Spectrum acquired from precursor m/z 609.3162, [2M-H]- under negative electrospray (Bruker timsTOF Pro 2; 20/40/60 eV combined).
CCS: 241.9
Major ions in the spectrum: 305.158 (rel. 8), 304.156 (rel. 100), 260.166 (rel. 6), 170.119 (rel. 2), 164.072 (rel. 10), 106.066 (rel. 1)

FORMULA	C17H23NO4
SMILES	CC1CCCCC1OCC(=O)NCc1cccc(C(=O)O)c1
NAME	3-({2-[(2-methylcyclohexyl)oxy]acetamido}methyl)benzoic acid
